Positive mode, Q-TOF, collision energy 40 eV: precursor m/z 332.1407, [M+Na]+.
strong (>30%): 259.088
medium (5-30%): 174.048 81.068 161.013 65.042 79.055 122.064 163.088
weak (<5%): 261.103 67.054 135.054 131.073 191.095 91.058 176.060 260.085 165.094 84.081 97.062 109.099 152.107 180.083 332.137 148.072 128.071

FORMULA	C15H23N3O2S
SMILES	Cc1nc(C(=O)NC2(C(=O)N(C)C)CCCCC2)c(C)s1
